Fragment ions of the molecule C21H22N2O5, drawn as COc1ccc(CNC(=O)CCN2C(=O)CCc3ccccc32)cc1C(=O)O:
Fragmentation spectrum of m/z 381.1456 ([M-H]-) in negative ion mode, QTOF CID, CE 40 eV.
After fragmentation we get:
121.0652=4% 144.0468=8% 146.0601=100% 190.0885=5%
CCS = 192.2
